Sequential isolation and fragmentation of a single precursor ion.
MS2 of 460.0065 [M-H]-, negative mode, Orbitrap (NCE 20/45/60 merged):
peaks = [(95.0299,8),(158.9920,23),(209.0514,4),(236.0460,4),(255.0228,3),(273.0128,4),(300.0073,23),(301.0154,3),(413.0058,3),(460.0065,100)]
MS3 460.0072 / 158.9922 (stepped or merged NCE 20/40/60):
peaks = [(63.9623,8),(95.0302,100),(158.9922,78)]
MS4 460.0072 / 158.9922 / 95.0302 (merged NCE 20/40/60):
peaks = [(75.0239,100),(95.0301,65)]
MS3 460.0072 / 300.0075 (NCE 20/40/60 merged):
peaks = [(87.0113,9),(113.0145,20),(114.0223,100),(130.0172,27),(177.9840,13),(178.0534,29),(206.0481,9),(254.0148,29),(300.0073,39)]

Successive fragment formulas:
C19H11FN3O6S2-, minus C13H7N3O4S gives C6H4FO2S-, minus O2S gives C6H4F-
{"formula": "C19H12FN3O6S2", "name": "AMZ30", "smiles": "N#CC(=Cc1cccn1S(=O)(=O)c1cccc([N+](=O)[O-])c1)S(=O)(=O)c1ccc(F)cc1"}
